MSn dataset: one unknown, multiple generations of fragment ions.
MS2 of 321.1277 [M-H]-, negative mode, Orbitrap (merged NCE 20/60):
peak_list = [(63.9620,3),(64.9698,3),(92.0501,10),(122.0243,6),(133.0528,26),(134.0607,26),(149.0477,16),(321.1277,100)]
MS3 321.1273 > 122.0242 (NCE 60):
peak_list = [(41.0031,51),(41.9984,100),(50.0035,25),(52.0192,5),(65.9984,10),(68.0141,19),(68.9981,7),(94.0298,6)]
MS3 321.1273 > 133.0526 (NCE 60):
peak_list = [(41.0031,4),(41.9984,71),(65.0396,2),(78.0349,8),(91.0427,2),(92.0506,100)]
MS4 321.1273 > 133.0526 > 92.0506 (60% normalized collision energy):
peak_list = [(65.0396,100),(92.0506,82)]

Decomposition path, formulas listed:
C16H21N2O3S- -(C8H14NO2S)-> C8H7NO- -(C2HO)-> C6H6N-
{"formula": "C16H22N2O3S", "smiles": "CC(=O)Nc1ccc(S(=O)(=O)NCC2CC3CCC2C3)cc1", "name": "N-(4-{[(bicyclo[2.2.1]hept-2-ylmethyl)amino]sulfonyl}phenyl)acetamide"}
